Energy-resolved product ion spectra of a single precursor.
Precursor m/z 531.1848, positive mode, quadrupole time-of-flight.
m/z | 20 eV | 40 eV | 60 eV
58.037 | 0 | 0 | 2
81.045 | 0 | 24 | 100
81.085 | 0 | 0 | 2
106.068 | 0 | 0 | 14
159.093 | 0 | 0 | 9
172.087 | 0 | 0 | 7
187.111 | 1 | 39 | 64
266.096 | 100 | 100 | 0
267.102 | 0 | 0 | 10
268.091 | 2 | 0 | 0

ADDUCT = [2M+H]+
FORMULA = C12H15N3O2S
SMILES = Cc1ccc(NCc2cc[nH]n2)cc1S(C)(=O)=O
NAME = 3-methanesulfonyl-4-methyl-N-[(1H-pyrazol-3-yl)methyl]aniline
